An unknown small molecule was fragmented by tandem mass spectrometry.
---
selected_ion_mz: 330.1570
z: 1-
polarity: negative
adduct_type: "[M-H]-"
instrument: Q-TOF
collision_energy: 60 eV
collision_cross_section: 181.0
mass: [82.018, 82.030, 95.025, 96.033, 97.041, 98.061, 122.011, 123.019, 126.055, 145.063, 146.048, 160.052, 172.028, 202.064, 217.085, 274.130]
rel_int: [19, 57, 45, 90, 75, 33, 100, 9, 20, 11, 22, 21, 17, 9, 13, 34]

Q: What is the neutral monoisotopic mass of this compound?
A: 331.1644
Q: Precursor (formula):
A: C16H20N5O3-
Q: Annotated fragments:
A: 160.052 C8H6N3O-; 98.061 C5H8NO-; 97.041 C4H5N2O-; 95.025 C4H3N2O-; 82.030 C4H4NO-
Q: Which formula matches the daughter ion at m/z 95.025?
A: C4H3N2O-
Q: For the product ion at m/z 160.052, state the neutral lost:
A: C8H14N2O2
Q: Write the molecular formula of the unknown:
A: C16H21N5O3
Q: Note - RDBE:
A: 9
Q: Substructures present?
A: amide; lactam; pyrazole
Q: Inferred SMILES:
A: CCN1C(=O)CC(C(=O)Nc2nocc2C)C1c1cnn(C)c1C
